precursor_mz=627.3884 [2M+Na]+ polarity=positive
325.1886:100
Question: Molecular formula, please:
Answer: C18H26N2O2
Question: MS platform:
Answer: Bruker timsTOF Pro 2
Question: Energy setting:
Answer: 20 eV
Question: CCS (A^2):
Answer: 245.0
